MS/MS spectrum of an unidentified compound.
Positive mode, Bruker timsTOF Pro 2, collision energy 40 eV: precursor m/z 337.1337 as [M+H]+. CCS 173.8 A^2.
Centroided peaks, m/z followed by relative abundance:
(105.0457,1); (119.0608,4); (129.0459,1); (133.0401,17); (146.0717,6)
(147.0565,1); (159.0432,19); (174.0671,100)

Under [M+H]+, neutral M equals 337.1337 - 1.0073 = 336.1264 Da.
Of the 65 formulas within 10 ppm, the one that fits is C15H20N4O3S (+2.4 ppm, RDBE 8).
With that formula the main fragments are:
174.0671 C9H8N3O+, loss of C6H13NO2S
146.0717 C8H8N3+, loss of C7H13NO3S
133.0401 C7H5N2O+, loss of C8H16N2O2S
119.0608 C7H7N2+, loss of C8H14N2O3S
Each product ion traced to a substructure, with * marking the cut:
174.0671 *C(=O)c1c[nH]cc1-c1cnn(C)c1
146.0717 *c1c[nH]cc1-c1cnn(C)c1
Pretty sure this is CC1CN(C(=O)c2c[nH]cc2-c2cnn(C)c2)CCS(=O)(=O)C1 - formula checks out as C15H20N4O3S.
